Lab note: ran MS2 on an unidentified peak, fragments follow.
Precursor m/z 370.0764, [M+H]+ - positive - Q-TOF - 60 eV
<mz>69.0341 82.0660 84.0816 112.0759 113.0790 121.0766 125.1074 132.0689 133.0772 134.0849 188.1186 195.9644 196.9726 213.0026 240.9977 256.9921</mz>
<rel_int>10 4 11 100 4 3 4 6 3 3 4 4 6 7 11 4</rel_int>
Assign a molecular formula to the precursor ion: C15H21BrN3O3+. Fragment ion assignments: 256.9921 C9H10BrN2O2+, 240.9977 C9H10BrN2O+, 213.0026 C8H10BrN2+, 196.9726 C7H6BrN2+, 132.0689 C8H8N2+, 112.0759 C6H10NO+, 84.0816 C5H10N+, 69.0341 C4H5O+. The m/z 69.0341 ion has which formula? C4H5O+. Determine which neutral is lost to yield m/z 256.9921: C6H11NO. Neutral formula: C15H20BrN3O3. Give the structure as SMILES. c1(N(C)CCN2CCCC2=O)ccc(Br)c(C(=O)OCC)n1. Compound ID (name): ethyl 3-bromo-6-{methyl[2-(2-oxopyrrolidin-1-yl)ethyl]amino}pyridine-2-carboxylate.
